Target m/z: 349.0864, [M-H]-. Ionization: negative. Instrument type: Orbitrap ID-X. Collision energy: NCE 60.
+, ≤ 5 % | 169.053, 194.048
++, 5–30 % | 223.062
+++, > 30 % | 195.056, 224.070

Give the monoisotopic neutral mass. 350.0934. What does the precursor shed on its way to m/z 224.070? C7H6Cl. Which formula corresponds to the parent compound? C19H15ClN4O. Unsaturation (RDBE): 14. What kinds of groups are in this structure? aniline nitrogen; benzene ring; pyridine; pyrazole; aryl chloride. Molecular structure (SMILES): Nc1n[nH]c2cc(-c3ccc(=O)n(Cc4cccc(Cl)c4)c3)ccc12.
